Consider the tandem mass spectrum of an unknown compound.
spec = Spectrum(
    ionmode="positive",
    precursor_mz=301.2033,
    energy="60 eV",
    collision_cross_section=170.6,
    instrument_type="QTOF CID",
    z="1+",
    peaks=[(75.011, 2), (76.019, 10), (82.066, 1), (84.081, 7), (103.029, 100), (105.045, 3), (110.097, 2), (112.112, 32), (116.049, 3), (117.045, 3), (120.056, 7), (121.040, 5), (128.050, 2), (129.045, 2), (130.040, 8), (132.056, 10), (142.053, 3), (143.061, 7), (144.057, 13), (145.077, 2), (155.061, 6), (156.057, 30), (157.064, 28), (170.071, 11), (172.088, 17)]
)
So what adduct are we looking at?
[M+H]+
Monoisotopic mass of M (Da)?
300.1950
Peak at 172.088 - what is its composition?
C10H10N3+
Molecular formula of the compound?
C17H24N4O
Unsaturation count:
8
Report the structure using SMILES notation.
N#Cc1ccc(N2CCC(OCCN3CCCCC3)C2)nc1
